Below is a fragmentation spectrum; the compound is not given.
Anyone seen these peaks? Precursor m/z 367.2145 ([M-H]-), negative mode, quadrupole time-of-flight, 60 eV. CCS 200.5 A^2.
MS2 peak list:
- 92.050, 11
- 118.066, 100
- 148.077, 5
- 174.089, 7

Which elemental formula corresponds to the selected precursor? C21H27N4O2-. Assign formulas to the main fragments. 148.077 C9H10NO-; 118.066 C8H8N-; 92.050 C6H6N-. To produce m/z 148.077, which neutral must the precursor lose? C12H17N3O. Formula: C21H28N4O2. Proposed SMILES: CCC(=O)Nc1ccc(C(C)NC(=O)N2CCC(n3cccc3)CC2)cc1.
